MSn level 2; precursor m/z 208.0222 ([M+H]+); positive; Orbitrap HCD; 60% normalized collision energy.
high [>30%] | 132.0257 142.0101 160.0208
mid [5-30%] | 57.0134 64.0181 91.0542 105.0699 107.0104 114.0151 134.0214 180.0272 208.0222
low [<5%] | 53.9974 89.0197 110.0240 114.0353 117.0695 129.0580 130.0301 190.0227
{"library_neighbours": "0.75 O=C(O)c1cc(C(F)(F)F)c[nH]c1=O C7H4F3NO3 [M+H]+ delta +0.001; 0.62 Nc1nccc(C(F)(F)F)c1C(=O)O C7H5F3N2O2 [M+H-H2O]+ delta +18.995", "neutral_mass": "207.0143", "formula": "C7H4F3NO3", "smiles": "FC(F)(F)c1ccc(C(=O)O)c(=O)[nH]1"}
